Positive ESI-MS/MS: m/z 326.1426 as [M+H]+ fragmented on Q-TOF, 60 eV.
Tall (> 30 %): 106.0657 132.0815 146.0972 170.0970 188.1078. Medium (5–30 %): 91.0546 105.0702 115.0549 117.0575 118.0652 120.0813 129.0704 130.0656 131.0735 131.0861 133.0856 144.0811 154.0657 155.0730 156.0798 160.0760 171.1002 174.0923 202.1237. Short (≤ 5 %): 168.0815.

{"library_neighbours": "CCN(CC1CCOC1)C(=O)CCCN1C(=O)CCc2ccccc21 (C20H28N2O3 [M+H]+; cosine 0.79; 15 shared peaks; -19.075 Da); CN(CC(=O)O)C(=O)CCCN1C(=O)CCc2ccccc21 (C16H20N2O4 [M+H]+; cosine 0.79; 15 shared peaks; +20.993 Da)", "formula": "C16H23NO4S", "fragments": "188.1078 C12H14NO+, 170.0970 C12H12N+, 146.0972 C10H12N+, 132.0815 C9H10N+, 131.0861 C10H11+, 131.0735 C9H9N+, 120.0813 C8H10N+, 106.0657 C7H8N+", "groups": "amide; sulfone; alcohol; benzene ring", "smiles": "O=C(C(C)S(=O)(=O)CC(C)O)N1c2ccccc2CCC1C", "name": "2-(2-hydroxypropanesulfonyl)-1-(2-methyl-1,2,3,4-tetrahydroquinolin-1-yl)propan-1-one"}
